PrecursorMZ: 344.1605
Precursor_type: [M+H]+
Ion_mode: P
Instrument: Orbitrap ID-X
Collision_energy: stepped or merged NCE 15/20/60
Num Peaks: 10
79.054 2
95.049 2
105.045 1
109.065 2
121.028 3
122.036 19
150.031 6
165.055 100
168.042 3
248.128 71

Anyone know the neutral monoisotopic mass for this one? 343.1532
Interpret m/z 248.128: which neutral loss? C4H4N2O
Which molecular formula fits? C18H21N3O4
Which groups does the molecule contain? amide; methoxy; benzene ring; piperidine
Give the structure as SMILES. COc1cccc(C(=O)N2CCCC(Oc3cccnn3)C2)c1OC
